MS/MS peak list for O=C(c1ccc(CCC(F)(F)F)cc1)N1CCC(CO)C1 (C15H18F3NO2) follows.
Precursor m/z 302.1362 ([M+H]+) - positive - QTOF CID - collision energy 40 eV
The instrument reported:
201.053	100	C10H8F3O+
109.045	34
173.058	11	C9H8F3+
CCS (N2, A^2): 169.6
